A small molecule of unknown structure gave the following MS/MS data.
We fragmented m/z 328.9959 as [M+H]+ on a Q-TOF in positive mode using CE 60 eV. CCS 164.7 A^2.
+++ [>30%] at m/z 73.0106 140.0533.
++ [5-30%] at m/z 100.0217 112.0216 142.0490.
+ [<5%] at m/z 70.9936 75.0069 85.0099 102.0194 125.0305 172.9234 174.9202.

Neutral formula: C12H13BrN2O2S
Which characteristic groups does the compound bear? amide; furan; thiazole; aryl bromide
Which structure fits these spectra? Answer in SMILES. Cc1cnc(C(C)(C)NC(=O)c2ccc(Br)o2)s1
